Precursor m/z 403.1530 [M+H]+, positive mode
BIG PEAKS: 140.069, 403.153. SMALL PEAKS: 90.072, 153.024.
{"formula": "C16H21F3N6OS", "rdbe": "8", "groups": "amide; tertiary amine; thiazole; pyrimidine; trifluoromethyl", "smiles": "CC(C(=O)NCC1CC(Nc2ncnc3scnc23)C1)N(C)CC(F)(F)F", "instrument": "Bruker timsTOF Pro 2", "collision_energy": "20/40/60 eV combined", "ccs": "189.4"}
